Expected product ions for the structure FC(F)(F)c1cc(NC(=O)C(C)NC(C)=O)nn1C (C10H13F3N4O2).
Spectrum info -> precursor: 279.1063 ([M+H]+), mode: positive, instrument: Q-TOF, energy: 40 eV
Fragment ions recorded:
86.063:5 97.062:8 104.031:7 146.053:12 166.059:100 190.058:5
Collision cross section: 233.8
